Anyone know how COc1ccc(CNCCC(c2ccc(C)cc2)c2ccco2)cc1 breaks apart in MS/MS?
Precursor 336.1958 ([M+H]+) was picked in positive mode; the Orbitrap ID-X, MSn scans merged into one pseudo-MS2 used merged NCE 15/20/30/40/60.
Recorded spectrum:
51.0229:2[C4H3+] 77.0384:2[C6H5+] 78.0463:18[C6H6+] 91.0541:6[C7H7+] 95.0490:5[C6H7O+] 121.0645:100[C8H9O+]
